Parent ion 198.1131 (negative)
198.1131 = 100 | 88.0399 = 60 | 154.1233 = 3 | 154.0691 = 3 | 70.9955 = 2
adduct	[M-H]-
formula	C10H17NO3
fragments	154.1233 C9H16NO-, 88.0399 C3H6NO2-
groups	carboxylic acid, amide
smiles	O=C(O)C(C)NC(=O)C1CCCCC1
name	(2S)-2-(cyclohexylformamido)propanoic acid
instrument	Orbitrap ID-X
collision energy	NCE 20%
